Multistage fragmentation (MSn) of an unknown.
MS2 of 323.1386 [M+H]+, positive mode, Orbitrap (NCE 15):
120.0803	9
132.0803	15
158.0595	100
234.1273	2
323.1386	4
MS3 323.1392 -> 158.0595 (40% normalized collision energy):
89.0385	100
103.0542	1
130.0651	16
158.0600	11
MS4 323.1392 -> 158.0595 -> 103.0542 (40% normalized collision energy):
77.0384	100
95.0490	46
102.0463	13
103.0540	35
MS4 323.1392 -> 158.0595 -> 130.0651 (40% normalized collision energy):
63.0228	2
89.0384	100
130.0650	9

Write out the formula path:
C19H19N2O3+ -(C9H11NO2)-> C10H8NO+ -(C2HNO)-> C8H7+
C19H19N2O3+ -(C9H11NO2)-> C10H8NO+ -(CO)-> C9H8N+
formula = C19H18N2O3
class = Organic acids and derivatives > Carboxylic acids and derivatives
smiles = Cn1c(C(=O)NC(Cc2ccccc2)C(=O)O)cc2ccccc21
name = EiM08-36801
